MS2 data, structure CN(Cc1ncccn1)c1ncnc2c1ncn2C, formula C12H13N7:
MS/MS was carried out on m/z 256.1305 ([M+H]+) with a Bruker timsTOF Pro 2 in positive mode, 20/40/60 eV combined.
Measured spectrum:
peakList = {
    106.040: 9,
    107.048: 12,
    108.056: 9,
    122.072: 7,
    133.052: 15,
    134.059: 15,
    135.067: 26,
    149.082: 8,
    162.078: 6,
    176.094: 27,
    213.089: 6,
    256.131: 100
}
CCS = 151.0
